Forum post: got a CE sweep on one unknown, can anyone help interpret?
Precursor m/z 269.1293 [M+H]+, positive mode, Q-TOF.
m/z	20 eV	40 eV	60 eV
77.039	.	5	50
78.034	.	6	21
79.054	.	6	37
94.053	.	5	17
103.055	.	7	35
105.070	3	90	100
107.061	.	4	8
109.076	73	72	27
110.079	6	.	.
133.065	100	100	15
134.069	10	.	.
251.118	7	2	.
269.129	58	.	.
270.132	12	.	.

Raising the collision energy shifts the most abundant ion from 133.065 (C9H9O+) to 105.070 (C8H9+).
Question: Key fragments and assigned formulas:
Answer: 133.065 C9H9O+; 109.076 C6H9N2+; 105.070 C8H9+; 103.055 C8H7+; 94.053 C5H6N2+; 79.054 C6H7+; 78.034 C5H4N+; 77.039 C6H5+
Question: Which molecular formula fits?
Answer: C16H16N2O2
Question: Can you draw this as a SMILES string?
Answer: C1(C(=O)N(C)c2ccccn2)CCOc2ccccc21
